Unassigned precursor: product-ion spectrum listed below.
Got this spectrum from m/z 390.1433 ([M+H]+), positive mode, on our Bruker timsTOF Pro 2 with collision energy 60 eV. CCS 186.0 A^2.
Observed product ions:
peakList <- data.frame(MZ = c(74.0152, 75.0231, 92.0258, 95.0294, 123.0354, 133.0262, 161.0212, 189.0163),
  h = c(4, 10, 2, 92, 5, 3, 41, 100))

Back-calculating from [M+H]+, 390.1433 - 1.0073 yields a neutral mass of 389.1360 Da.
Mass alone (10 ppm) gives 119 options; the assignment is C20H18F3N3O2, error +2.3 ppm, RDBE 12.
MS2 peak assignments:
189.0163 C8H4F3O2+, loss of C12H15N3
161.0212 C7H4F3O+, loss of C13H15N3O
75.0231 C6H3+, loss of C14H16F3N3O2
The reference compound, N#Cc1ccccc1N1CCCN(C(=O)c2ccc(OC(F)(F)F)cc2)CC1, has the formula C20H18F3N3O2.
